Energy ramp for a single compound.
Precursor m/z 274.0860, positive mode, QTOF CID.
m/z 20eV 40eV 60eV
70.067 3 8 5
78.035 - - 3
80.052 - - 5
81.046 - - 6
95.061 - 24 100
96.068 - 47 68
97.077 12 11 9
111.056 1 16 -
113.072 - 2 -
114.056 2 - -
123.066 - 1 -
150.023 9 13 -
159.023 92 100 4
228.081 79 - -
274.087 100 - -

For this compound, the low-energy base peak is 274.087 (C10H16N3O4S+) and the high-energy base peak is 95.061 (C5H7N2+).
{"adduct": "[M+H]+", "formula": "C10H15N3O4S", "smiles": "Cc1c(S(=O)(=O)N2CCCC2C(=O)O)cnn1C"}
